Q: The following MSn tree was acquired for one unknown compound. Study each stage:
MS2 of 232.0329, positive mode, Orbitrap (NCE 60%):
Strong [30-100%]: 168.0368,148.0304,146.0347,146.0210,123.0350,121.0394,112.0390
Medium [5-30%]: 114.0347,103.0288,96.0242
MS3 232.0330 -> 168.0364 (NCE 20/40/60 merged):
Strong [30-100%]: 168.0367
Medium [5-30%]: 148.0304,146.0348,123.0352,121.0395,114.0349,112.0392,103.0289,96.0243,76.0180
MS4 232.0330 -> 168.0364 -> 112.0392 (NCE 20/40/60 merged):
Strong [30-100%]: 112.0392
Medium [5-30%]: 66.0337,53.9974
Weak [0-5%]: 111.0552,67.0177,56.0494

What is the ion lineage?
C8H5F3N3O2+ -(CHFO2)-> C7H4F2N3+
{"adduct": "[M+H]+", "formula": "C8H4F3N3O2", "smiles": "O=C(O)c1nnc2c(C(F)(F)F)cccn12", "name": "8-(trifluoromethyl)-[1,2,4]triazolo[4,3-a]pyridine-3-carboxylic acid"}
